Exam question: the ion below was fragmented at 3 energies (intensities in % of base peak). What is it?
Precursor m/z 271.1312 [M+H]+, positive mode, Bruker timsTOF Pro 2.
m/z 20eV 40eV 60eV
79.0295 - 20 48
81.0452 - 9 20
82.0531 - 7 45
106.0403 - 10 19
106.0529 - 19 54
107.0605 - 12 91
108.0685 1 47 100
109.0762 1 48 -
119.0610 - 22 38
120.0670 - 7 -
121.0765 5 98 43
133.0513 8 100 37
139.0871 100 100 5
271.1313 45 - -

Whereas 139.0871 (C7H11N2O+) is the most intense fragment under gentle conditions, 108.0685 (C6H8N2+) prevails under harsh ones.
Q: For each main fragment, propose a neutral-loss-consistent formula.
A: 139.0871 C7H11N2O+; 133.0513 C6H5N4+; 121.0765 C7H9N2+; 119.0610 C7H7N2+; 109.0762 C6H9N2+; 108.0685 C6H8N2+; 107.0605 C6H7N2+; 106.0529 C6H6N2+
Q: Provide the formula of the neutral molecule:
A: C13H14N6O
Q: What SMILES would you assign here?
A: N#Cc1nccnc1NCC1CCOC1c1ncc[nH]1
